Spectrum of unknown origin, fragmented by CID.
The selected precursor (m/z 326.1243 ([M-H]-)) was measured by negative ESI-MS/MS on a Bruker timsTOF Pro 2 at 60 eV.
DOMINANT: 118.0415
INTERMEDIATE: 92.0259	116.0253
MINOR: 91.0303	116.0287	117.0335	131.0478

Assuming [M-H]-, what neutral mass results? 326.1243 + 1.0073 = 327.1316 Da.
40 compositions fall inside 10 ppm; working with C14H16F3N5O (+2.7 ppm; RDBE 8).
Product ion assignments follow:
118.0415 C6H4N3-, loss of C8H11F3N2O
116.0253 C6H2N3-, loss of C8H13F3N2O
Fragment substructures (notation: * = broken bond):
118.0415 *c1ncnc2[nH]ccc12
116.0253 *c1ncnc2[nH]ccc12
So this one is 1-(1-{7H-pyrrolo[2,3-d]pyrimidine-4-carbonyl}-4-(trifluoromethyl)piperidin-3-yl)methanamine, C14H16F3N5O, with SMILES c1nc(C(=O)N2CCC(C(F)(F)F)C(CN)C2)c2cc[nH]c2n1.
